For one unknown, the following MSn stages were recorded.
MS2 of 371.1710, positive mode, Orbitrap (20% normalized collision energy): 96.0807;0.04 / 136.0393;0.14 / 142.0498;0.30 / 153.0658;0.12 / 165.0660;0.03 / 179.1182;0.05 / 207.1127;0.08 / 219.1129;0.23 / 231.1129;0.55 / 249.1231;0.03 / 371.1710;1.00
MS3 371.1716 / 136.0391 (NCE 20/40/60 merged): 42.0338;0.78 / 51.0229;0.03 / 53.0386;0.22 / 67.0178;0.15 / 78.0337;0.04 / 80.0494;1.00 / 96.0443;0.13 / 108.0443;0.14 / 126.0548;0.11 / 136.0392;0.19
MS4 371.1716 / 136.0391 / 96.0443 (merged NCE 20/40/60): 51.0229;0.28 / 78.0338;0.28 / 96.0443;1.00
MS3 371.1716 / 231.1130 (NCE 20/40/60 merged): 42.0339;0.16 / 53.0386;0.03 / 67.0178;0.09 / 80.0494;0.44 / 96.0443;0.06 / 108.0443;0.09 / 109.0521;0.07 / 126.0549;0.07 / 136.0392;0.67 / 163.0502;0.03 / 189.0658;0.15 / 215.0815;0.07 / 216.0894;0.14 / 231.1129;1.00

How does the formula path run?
C19H23N4O4+, minus C12H17N3O2 gives C7H6NO2+, minus C2O gives C5H6NO+
C19H23N4O4+, minus C6H8N2O2 gives C13H15N2O2+
1. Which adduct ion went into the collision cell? [M+H]+
2. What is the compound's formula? C19H22N4O4
3. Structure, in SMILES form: Cc1nc(C(=O)N2CC3(CCN(C(=O)c4ccn(C)c(=O)c4)C3)C2)c(C)o1
